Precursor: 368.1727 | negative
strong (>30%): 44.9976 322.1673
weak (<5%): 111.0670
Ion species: [M+HCOO]-. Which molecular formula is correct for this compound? C18H21N5O. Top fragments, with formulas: 322.1673 C18H20N5O-. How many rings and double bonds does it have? 11. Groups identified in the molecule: aniline nitrogen; benzene ring. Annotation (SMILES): CCOc1ccc(CNc2ccc(CNc3ncn[nH]3)cc2)cc1. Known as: N-{4-[(4-ethoxybenzyl)amino]benzyl}-1H-1,2,4-triazol-5-amine. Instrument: Orbitrap ID-X. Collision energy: NCE 20%.
